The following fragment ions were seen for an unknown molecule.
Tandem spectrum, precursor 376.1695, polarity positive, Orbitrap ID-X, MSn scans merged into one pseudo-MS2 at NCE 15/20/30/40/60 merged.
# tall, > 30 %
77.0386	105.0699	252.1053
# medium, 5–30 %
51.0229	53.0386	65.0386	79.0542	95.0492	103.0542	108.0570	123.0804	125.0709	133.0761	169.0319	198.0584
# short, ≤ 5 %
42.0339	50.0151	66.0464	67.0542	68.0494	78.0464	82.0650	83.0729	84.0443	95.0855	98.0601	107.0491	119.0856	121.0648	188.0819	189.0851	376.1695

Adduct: [M+H]+
Formula: C19H25N3O3S
Smiles: Cc1ccc(C)c(S(=O)(=O)N2CCCC(Oc3cc(C)nc(C)n3)C2)c1
